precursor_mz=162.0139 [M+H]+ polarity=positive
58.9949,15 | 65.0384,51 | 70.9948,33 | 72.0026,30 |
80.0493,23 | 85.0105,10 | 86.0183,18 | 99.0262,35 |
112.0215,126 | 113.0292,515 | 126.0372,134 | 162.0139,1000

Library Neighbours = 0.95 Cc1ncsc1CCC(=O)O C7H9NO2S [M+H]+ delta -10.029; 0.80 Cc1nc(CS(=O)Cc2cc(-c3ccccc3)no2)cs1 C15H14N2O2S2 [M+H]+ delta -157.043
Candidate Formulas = C6H8ClNS (+0.2 ppm), C4H4FN3OS (+4.4 ppm)
Formula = C6H8ClNS
Precursor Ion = C6H9ClNS+
Class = Thiazoles
Smiles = C(CCl)c1scnc1C
Name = Clomethiazole
Instrument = Orbitrap ID-X
Collision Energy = NCE 20/60 merged
